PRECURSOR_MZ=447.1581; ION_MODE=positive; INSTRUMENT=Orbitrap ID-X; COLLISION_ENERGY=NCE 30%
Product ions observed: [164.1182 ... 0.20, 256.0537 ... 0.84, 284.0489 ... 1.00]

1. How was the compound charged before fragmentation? [M+H]+
2. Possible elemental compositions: C13H26N4O13 (+2.7 ppm), C23H22N6O2S (-3.7 ppm), C16H29Cl2F5N2O2 (-4.0 ppm), C24H28Cl2N2O2 (-4.4 ppm); 129 CHNOPSFCl formulas within 5 ppm
3. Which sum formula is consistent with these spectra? C23H22N6O2S
4. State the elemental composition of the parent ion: C23H23N6O2S+
5. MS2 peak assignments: 284.0489 C14H10N3O2S+; 256.0537 C13H10N3OS+; 164.1182 C9H14N3+
6. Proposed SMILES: Cc1nn(CC(=O)N2CCN(c3ccccn3)CC2)c(=O)c2nc(-c3ccccc3)sc12
7. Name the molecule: 7-METHYL-5-{2-OXO-2-[4-(PYRIDIN-2-YL)PIPERAZIN-1-YL]ETHYL}-2-PHENYL-4H,5H-[1,3]THIAZOLO[4,5-D]PYRIDAZIN-4-ONE
